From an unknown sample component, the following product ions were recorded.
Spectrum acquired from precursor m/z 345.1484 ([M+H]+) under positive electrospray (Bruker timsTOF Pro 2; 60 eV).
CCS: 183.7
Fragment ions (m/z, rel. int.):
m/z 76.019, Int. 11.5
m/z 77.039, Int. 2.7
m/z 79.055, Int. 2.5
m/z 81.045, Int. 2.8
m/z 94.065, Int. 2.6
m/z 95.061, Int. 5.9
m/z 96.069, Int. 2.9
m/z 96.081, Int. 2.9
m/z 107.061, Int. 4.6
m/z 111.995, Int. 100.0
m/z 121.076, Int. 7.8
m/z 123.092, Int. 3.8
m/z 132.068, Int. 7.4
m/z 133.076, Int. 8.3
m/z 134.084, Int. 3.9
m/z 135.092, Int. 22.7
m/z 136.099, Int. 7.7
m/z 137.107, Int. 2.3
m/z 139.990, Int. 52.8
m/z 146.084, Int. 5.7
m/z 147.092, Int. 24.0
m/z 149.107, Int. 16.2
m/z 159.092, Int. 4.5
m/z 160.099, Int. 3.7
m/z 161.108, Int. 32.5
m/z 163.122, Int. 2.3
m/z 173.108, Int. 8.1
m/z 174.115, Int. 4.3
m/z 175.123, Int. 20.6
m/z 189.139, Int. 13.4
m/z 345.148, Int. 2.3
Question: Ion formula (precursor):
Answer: C18H22ClN4O+
Question: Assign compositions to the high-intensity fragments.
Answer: 161.108 C10H13N2+; 139.990 C6H3ClNO+; 111.995 C5H3ClN+
Question: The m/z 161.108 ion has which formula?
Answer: C10H13N2+
Question: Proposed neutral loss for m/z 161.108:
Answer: C8H9ClN2O
Question: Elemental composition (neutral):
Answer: C18H21ClN4O
Question: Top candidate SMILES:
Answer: O=C(c1cncc(Cl)c1)N1CCCC(c2ncc3n2CCCC3)C1
